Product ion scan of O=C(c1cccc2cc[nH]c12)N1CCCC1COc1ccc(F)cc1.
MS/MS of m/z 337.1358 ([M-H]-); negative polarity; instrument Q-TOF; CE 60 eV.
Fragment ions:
#mz	Relative intensity	annotation
91.019	9	C6H3O-
111.026	100	C6H4FO-
115.043	2	C8H5N-
116.050	2	C8H6N-
